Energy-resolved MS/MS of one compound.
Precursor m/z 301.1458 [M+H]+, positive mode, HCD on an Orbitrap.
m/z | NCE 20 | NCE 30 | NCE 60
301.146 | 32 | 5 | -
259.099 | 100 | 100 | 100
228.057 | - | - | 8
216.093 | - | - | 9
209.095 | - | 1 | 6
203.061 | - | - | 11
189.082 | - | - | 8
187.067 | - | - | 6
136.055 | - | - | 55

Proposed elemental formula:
C16H17FN4O
Assigned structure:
c1cccc(-n2nc3c(OC(C)C)nnc(C)c3c2C)c1F
